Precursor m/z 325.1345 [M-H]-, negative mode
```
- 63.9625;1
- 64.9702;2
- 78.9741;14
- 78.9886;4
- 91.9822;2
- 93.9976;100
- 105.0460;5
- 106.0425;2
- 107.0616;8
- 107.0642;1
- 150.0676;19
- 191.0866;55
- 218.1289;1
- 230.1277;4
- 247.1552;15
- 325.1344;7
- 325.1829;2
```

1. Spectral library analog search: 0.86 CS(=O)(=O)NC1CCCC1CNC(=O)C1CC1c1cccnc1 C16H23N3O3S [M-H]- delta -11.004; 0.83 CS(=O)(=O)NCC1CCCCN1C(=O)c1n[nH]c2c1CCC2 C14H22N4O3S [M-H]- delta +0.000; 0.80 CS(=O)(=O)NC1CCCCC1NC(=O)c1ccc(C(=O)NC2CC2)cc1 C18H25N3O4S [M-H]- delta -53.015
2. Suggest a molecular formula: C14H22N4O3S
3. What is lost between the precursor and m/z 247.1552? CH2O2S
4. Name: N-[(1-{1H,4H,5H,6H-cyclopenta[c]pyrazole-3-carbonyl}piperidin-4-yl)methyl]methanesulfonamide
5. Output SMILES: CS(=O)(=O)NCC1CCN(C(=O)c2n[nH]c3c2CCC3)CC1
6. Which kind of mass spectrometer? Bruker timsTOF Pro 2
7. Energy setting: 40 eV
8. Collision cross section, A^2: 178.8
